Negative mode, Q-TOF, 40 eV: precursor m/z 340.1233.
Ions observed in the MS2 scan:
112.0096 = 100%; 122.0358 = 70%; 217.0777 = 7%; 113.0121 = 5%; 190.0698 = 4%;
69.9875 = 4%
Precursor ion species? [M-H]-
Calc. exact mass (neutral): 341.1310
Molecular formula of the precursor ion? C17H18N5OS-
Fragment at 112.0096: C4H4N2S-
Which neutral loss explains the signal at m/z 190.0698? C6H6N4O
Which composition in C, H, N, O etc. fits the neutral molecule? C17H19N5OS
Total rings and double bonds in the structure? 11
What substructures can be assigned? urea, benzene ring, pyrazole, thiazole
Deduced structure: Cc1ccc(Cc2sc(NC(=O)Nc3c[nH]nc3C)nc2C)cc1
